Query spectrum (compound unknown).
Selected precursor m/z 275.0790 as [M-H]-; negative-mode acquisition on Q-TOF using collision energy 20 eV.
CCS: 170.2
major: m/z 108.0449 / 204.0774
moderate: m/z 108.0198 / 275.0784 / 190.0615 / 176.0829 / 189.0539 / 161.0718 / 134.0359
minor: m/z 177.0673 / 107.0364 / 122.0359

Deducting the [M-H]- adduct from the precursor gives 275.0790 + 1.0073 = 276.0863 Da.
33 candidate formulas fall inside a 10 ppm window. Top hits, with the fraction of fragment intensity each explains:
C12H12N4O4 +1.5 ppm, 100%
C9H13FN4O5 -2.6 ppm, 92%
C7H13ClN8O2 +4.6 ppm, 96%
C10H9FN8O -7.5 ppm, 98%
C12H12F4N2O -8.3 ppm, 98%
Final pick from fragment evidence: C12H12N4O4, at +1.5 ppm, RDBE 9.
Major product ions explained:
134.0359 C6H4N3O-, loss of C6H7NO3
122.0359 C5H4N3O-, loss of C7H7NO3
108.0449 C6H6NO-, loss of C6H5N3O3
108.0198 C4H2N3O-, loss of C8H9NO3
Output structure O=C(O)Cn1cc(NC(=O)c2cc(C3CC3)on2)cn1, formula C12H12N4O4.
